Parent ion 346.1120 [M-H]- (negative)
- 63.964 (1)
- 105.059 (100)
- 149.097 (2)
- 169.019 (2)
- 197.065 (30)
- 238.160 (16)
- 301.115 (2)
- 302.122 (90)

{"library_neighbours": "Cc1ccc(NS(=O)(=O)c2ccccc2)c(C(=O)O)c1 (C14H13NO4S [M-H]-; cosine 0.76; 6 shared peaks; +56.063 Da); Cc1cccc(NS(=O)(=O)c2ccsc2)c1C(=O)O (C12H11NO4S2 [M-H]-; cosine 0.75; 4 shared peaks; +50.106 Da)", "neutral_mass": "347.1191", "candidate_formulas": "C18H21NO4S (+0.4 ppm), C12H22N5O3PS (+3.4 ppm), C13H19ClFN5O3 (+9.3 ppm); 69 CHNOPSFCl formulas within 10 ppm", "formula": "C18H21NO4S", "precursor_ion": "C18H20NO4S-", "fragments": "302.122 C17H20NO2S-; 197.065 C10H13O2S-; 105.059 C7H7N-", "groups": "carboxylic acid, aniline nitrogen, sulfonamide, benzene ring", "smiles": "CC(C)(C)c1ccccc1S(=O)(=O)Nc1cccc(CC(=O)O)c1", "name": "2-[3-(2-tert-butylbenzenesulfonamido)phenyl]acetic acid", "instrument": "Bruker timsTOF Pro 2", "collision_energy": "40 eV", "ccs": "179.8"}
